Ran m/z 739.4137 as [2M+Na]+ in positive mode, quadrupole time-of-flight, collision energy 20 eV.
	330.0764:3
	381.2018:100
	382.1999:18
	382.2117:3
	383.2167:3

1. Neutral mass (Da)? 358.2117
2. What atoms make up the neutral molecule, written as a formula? C18H26N6O2
